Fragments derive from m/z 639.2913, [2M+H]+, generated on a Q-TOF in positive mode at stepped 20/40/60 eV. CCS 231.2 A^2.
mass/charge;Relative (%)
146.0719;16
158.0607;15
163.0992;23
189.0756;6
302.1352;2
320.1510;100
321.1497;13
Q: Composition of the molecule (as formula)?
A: C18H17N5O
Q: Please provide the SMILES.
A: Cc1ccc2cc(C(=O)NCCc3nnc4ccccn34)[nH]c2c1
Q: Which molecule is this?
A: 6-methyl-N-(2-{[1,2,4]triazolo[4,3-a]pyridin-3-yl}ethyl)-1H-indole-2-carboxamide
